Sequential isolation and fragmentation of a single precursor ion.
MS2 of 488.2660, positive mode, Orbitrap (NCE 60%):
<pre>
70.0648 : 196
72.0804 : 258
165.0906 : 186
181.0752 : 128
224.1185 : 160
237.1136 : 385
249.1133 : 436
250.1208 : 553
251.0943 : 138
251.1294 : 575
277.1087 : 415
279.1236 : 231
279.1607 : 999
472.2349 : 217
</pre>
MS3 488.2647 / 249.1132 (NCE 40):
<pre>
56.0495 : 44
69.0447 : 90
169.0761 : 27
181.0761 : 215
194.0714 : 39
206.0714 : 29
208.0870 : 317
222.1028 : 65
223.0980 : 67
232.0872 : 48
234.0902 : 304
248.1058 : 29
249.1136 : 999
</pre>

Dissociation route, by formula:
C28H34N5O3+, minus C13H21NO3 gives C15H13N4+
1. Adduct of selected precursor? [M+H]+
2. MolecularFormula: C28H33N5O3
3. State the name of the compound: 2-[4-(diethylamino)-7-phenyl-5H-pyrrolo[3,2-d]pyrimidin-5-yl]-N-[2-(3,4-dimethoxyphenyl)ethyl]acetamide
4. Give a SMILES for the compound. CCN(CC)c1ncnc2c(-c3ccccc3)cn(CC(=O)NCCc3ccc(OC)c(OC)c3)c12
